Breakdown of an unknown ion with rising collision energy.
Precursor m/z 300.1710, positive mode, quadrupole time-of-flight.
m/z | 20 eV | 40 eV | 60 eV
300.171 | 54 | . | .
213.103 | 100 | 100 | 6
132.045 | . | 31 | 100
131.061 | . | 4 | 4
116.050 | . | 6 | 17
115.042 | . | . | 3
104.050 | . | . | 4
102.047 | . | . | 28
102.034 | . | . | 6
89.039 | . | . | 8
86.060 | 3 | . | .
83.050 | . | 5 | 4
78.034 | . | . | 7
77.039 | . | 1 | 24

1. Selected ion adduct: [M+H]+
2. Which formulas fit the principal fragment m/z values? 213.103 C13H13N2O+; 116.050 C8H6N+; 102.047 C8H6+; 77.039 C6H5+
3. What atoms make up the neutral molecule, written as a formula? C17H21N3O2
4. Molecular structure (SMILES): CC=C(C)c1nc(-c2cccc(CN3CCOCC3)c2)no1
